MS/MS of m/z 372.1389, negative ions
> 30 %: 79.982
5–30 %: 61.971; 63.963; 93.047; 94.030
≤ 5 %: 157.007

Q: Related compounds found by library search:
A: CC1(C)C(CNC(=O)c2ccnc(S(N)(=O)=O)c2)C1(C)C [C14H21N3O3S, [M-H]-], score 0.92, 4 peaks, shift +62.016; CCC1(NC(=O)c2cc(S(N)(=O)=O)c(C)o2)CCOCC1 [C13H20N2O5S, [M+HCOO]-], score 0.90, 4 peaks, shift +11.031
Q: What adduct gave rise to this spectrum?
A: [M-H]-
Q: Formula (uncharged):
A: C19H23N3O3S
Q: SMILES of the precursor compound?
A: O=S(N)(=O)c1cc(C(=O)NC2CC(C)(C)CCc3ccccc32)ccn1
Q: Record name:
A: N-{7,7-dimethyl-6,7,8,9-tetrahydro-5H-benzo[7]annulen-5-yl}-2-sulfamoylpyridine-4-carboxamide
Q: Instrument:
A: Bruker timsTOF Pro 2
Q: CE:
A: 60 eV
Q: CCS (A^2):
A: 196.0
